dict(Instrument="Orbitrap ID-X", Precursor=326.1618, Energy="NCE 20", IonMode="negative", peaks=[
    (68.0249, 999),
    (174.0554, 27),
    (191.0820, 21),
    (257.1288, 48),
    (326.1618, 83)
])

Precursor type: [M-H]-
Neutral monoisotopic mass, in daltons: 327.1695
Identify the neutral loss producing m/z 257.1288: C2H3N3
MolecularFormula: C17H21N5O2
Equivalents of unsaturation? 10
Structural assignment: Cc1ccccc1C(=O)NCC(=O)N1CCCC(n2cncn2)C1
